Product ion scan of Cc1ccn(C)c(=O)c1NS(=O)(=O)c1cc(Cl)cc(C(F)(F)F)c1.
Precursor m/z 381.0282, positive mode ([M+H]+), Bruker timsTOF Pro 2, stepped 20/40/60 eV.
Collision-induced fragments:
**HIGH (over 30%)** 138.0792 [C7H10N2O+]
**MID (5 to 30%)** 109.0764 [C6H9N2+] 95.0607 [C5H7N2+] 110.0838 [C6H10N2+]
**LOW (up to 5%)** 381.0291 [C14H13ClF3N2O3S+]
CCS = 173.9
